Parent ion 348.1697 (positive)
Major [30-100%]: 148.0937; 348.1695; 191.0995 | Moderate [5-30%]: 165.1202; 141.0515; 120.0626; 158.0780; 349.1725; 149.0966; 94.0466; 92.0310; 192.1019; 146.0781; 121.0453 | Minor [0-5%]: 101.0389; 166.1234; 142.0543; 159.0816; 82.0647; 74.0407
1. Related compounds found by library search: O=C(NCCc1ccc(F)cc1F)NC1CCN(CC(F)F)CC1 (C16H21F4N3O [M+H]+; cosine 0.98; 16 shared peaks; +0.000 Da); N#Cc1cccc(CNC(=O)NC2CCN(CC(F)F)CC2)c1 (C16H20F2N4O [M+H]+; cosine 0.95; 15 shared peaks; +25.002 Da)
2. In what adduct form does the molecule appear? [M+H]+
3. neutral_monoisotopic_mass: 347.1621
4. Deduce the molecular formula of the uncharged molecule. C16H21F4N3O
5. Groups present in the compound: tertiary amine, urea, benzene ring, piperidine, aryl fluoride
6. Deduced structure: C1CN(CC(F)F)CCC1NC(=O)NCCc1c(F)cccc1F
7. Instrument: Bruker timsTOF Pro 2
8. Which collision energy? 20/40/60 eV combined
9. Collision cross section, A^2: 172.5
